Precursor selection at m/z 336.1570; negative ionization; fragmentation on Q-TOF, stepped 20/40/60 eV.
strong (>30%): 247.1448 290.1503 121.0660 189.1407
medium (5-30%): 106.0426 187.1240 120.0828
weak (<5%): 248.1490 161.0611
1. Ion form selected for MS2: [M+HCOO]-
2. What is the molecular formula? C15H21N3O3
3. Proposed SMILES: CCc1ccc(OCC(=O)NC2CCN(C(N)=O)C2)cc1
